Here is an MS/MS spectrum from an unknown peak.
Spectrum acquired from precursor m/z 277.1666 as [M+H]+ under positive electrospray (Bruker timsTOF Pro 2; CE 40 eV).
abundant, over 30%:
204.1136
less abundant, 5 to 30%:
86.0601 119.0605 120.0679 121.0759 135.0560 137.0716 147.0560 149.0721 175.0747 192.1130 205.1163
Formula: C14H20N4O2
Smiles: C=CCNC(=O)c1ccc(N(C)CCC(=O)NC)nc1
Name: 6-{methyl[2-(methylcarbamoyl)ethyl]amino}-N-(prop-2-en-1-yl)pyridine-3-carboxamide
